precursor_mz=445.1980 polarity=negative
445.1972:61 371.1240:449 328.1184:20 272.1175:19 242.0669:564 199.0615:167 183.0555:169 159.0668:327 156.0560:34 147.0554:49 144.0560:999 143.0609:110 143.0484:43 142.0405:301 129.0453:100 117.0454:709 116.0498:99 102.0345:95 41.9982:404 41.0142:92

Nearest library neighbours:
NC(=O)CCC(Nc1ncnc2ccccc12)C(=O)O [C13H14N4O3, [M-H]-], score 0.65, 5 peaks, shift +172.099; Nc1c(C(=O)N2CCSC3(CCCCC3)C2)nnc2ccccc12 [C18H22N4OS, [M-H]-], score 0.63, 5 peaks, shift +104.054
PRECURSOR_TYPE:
[M-H]-
Best-fit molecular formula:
C24H26N6O3
Best-matching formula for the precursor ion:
C24H25N6O3-
Assign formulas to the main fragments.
371.1240 C20H15N6O2-, 242.0669 C11H8N5O2-, 144.0560 C8H6N3-
Assigned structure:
CC(C)(C)OC(=O)NC(Cc1c[nH]c2ccccc12)C(=O)NNc1ncnc2ccccc12
Instrument:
Orbitrap ID-X, MSn scans merged into one pseudo-MS2
CE:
merged NCE 20/30/40/60
